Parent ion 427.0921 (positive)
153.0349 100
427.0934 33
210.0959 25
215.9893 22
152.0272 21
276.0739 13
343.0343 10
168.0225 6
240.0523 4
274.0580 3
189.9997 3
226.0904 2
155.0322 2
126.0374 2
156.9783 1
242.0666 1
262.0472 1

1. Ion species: [M+H]+
2. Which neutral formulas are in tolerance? C19H23ClN2O3S2 (+2.3 ppm), C12H11F5N8O4 (+5.8 ppm), C10H24FN4O7PS2 (+9.4 ppm); 297 CHNOPSFCl formulas within 10 ppm
3. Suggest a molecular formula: C19H23ClN2O3S2
4. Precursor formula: C19H24ClN2O3S2+
5. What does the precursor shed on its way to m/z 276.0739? C8H6ClN
6. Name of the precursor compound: N-(2-{5-[(4-chloro-2,3-dihydro-1H-indol-1-yl)sulfonyl]thiophen-2-yl}ethyl)-2,2-dimethylpropanamide
7. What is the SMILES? CC(C)(C)C(=O)NCCc1ccc(S(=O)(=O)N2CCc3c(Cl)cccc32)s1
8. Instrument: Bruker timsTOF Pro 2
9. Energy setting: 20 eV
10. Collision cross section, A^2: 202.7
